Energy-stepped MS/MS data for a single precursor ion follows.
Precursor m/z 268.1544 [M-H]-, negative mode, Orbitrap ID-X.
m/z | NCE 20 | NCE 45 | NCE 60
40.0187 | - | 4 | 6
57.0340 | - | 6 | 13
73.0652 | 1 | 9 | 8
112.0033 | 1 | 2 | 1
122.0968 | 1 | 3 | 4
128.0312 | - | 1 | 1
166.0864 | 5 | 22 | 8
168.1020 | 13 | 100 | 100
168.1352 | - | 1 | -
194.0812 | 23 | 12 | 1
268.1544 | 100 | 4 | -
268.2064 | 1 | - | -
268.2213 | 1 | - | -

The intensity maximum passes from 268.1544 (C14H22NO4-) at low energy to 168.1020 (C9H14NO2-) at high energy.
Fragment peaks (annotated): 194.0812 C10H12NO3-; 168.1020 C9H14NO2-; 166.0864 C9H12NO2-; 57.0340 C3H5O-
Determine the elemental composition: C14H23NO4
Name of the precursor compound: (S)-2-(tert-Butoxycarbonyl)-2-azaspiro[4.4]nonane-3-carboxylic acid
Suggested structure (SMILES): CC(C)(C)OC(=O)N1CC2(CCCC2)CC1C(=O)O
